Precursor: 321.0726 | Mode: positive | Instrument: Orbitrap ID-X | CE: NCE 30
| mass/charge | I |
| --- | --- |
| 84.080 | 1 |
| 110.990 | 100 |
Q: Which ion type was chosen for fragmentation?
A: [M+H]+
Q: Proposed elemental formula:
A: C15H16N2O2S2
Q: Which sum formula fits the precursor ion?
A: C15H17N2O2S2+
Q: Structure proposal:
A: CC1CN(C(=O)c2cccs2)CCN1C(=O)c1cccs1
